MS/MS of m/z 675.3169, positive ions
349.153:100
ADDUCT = [2M+Na]+
FORMULA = C19H22N2O3
INSTRUMENT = Bruker timsTOF Pro 2
COLLISION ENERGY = 40 eV
CCS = 263.1
